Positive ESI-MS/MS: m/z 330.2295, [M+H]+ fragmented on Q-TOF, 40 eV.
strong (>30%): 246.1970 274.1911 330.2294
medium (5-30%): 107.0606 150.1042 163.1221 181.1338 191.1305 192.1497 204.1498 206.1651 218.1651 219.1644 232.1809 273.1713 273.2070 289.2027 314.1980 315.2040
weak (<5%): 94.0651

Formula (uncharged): C18H27N5O. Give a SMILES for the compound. Cc1noc(C2CCCN(c3nc(C(C)(C)C)nc(C)c3C)C2)n1.
